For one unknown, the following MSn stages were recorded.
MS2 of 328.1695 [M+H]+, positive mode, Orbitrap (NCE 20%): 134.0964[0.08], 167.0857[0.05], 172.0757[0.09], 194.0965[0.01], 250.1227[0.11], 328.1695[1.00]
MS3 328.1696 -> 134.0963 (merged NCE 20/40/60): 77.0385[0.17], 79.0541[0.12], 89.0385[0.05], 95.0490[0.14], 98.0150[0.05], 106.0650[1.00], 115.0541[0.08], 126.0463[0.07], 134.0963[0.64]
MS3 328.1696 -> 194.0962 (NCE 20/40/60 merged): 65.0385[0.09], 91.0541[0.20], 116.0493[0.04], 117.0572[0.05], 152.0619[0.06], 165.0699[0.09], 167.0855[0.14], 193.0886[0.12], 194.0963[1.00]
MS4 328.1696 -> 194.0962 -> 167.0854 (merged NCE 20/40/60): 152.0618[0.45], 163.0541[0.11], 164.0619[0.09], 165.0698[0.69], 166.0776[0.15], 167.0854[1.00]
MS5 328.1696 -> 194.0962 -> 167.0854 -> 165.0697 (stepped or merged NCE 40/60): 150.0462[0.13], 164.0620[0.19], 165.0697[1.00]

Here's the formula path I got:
C23H22NO+ -(C14H10O)-> C9H12N+
C23H22NO+ -(C9H10O)-> C14H12N+ -(CHN)-> C13H11+ -(H2)-> C13H9+
{"formula": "C23H21NO", "smiles": "O=C(C(c1ccccc1)c1ccccc1)N1CCCc2ccccc21"}
